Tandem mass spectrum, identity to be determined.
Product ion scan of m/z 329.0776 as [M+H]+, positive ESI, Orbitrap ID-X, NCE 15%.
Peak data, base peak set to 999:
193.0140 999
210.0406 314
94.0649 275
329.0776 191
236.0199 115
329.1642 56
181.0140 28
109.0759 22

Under [M+H]+, neutral M equals 329.0776 - 1.0073 = 328.0703 Da.
Against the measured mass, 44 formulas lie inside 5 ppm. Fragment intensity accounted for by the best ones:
C17H16N2OS2 -0.2 ppm, 100%
C13H13FN2O7 -1.1 ppm, 100%
C9H9F5N6O2 -1.2 ppm, 100%
Coverage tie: C17H16N2OS2 and C13H13FN2O7. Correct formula C17H16N2OS2, mass error -0.2 ppm, RDBE 11.
Consistent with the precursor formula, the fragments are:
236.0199 C11H10NOS2+, loss of C6H7N
210.0406 C10H12NS2+, loss of C7H5NO
193.0140 C10H9S2+, loss of C7H8N2O
94.0649 C6H8N+, loss of C11H9NOS2
Here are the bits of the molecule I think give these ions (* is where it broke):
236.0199 *C(=O)NCCc1ccc(-c2cccs2)s1
210.0406 *NCCc1ccc(-c2cccs2)s1
193.0140 *CCc1ccc(-c2cccs2)s1
94.0649 *Nc1ccccc1
It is 3-(2-{[2,2'-bithiophene]-5-yl}ethyl)-1-phenylurea, C17H16N2OS2; SMILES string C(=O)(NCCc1ccc(-c2cccs2)s1)Nc1ccccc1.
